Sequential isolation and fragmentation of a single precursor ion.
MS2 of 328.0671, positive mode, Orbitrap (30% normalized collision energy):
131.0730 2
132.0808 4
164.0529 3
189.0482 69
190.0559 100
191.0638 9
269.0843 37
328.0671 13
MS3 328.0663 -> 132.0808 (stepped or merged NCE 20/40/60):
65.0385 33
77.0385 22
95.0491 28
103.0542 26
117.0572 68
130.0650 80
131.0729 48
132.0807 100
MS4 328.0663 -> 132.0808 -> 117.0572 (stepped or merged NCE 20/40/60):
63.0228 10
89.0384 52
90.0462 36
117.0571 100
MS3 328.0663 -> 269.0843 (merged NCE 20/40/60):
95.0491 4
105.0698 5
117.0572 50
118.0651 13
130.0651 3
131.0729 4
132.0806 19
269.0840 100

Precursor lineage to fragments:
C17H15ClN3S+ -(CHNS)-> C16H14ClN2+
Give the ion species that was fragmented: [M+H]+. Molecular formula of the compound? C17H14ClN3S. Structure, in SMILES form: Cc1csc(=NN=Cc2ccccc2Cl)n1-c1ccccc1.
